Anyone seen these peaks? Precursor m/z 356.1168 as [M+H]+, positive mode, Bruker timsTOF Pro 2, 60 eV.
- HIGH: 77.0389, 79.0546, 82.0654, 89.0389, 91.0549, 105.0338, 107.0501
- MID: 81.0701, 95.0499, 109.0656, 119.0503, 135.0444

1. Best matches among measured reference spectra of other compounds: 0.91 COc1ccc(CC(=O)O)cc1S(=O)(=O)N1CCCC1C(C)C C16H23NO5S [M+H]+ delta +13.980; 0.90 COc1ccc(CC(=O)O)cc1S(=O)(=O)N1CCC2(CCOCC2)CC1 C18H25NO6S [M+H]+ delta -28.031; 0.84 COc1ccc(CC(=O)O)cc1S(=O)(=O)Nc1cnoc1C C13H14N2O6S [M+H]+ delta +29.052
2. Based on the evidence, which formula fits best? C16H21NO6S
3. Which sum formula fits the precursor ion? C16H22NO6S+
4. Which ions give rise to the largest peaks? 107.0501 C7H7O+, 91.0549 C7H7+, 89.0389 C7H5+, 79.0546 C6H7+, 77.0389 C6H5+
5. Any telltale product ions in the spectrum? 107.0501 = hydroxybenzyl, 91.0549 = benzyl/tropylium, 77.0389 = phenyl
6. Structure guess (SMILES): c1(S(=O)(=O)N2CCC3(CCO3)CC2)cc(CC(=O)O)ccc1OC
